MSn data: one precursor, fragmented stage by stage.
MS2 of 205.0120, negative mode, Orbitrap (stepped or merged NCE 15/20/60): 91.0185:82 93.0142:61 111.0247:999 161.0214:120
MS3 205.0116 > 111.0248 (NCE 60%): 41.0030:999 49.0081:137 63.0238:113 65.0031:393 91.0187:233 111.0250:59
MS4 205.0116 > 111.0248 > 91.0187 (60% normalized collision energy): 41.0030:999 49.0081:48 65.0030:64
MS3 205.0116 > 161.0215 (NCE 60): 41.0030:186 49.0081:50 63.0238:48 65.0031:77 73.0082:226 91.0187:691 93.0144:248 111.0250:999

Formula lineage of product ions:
C8H4F3O3- -(C2F2O2)-> C6H4FO- -(FH)-> C6H3O-
C8H4F3O3- -(CO2)-> C7H4F3O-
What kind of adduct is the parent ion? [M-H]-. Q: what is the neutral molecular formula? C8H5F3O3. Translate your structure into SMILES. c1(OC(F)F)cccc(F)c1C(=O)O. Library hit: 2-(difluoromethoxy)-6-fluorobenzoic acid.
